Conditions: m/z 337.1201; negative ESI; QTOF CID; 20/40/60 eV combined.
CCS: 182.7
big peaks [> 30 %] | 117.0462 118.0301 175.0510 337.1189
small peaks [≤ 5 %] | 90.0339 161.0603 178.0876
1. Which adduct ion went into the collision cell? [M-H]-
2. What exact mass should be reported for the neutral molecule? 338.1267
3. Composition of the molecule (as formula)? C19H18N2O4
4. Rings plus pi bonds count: 12
5. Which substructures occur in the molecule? carboxylic acid; amide; nitrile; benzene ring
6. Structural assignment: Cc1ccc(C(CC(=O)O)NC(=O)COc2ccc(C#N)cc2)cc1
7. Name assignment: 3-[2-(4-cyanophenoxy)acetamido]-3-(4-methylphenyl)propanoic acid
